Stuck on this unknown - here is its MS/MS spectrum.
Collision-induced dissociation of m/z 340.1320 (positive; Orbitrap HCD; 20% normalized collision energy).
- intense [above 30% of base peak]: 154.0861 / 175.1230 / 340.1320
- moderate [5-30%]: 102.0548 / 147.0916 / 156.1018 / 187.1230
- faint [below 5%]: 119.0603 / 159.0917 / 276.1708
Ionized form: [M+H]+. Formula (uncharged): C15H21N3O4S. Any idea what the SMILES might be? COC(=O)CN1CCC(N2c3ccccc3N(C)S2(=O)=O)CC1.
